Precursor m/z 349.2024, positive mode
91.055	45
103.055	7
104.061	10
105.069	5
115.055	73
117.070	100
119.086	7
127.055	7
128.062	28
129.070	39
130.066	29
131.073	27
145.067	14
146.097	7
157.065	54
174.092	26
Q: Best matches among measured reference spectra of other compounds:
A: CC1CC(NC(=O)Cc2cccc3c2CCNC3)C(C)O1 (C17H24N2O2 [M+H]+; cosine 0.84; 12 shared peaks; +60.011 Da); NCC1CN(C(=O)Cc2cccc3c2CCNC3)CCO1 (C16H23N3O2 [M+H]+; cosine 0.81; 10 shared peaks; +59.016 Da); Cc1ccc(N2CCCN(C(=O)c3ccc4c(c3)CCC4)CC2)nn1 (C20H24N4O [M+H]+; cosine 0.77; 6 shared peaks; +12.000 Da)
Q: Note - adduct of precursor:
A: [M+H]+
Q: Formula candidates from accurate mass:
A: C21H24N4O (+0.3 ppm), C18H33FOS2 (-1.6 ppm), C18H30F2O2S (+4.8 ppm), C11H25FN10S (-4.9 ppm), C15H26F2N4O3 (-6.2 ppm); 35 CHNOPSFCl formulas within 10 ppm
Q: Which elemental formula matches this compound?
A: C21H24N4O
Q: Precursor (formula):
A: C21H25N4O+
Q: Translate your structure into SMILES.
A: c12ccc(C(=O)Nc3nc4ccccc4n3CCC)cc1CCNCC2
Q: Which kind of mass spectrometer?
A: Bruker timsTOF Pro 2
Q: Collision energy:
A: 60 eV
Q: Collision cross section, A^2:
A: 191.5
